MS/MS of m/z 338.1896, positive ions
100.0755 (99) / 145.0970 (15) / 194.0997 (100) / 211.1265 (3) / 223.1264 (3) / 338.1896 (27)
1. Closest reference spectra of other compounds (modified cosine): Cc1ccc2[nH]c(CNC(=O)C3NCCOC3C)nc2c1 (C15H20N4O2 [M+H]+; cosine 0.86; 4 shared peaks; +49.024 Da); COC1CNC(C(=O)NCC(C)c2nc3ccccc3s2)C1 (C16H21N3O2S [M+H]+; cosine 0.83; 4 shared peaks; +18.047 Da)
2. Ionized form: [M+H]+
3. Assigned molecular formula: C17H27N3O2S
4. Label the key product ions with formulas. 211.1265 C11H19N2S+; 194.0997 C11H16NS+; 145.0970 C6H13N2O2+; 100.0755 C5H10NO+
5. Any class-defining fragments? 100.0755 = methylene-morpholinium
6. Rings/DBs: 6
7. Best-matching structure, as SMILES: O=C(CN1CCOCC1)NCCc1nc(C2CCCCC2)cs1
8. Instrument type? Orbitrap ID-X
9. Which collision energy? NCE 30%
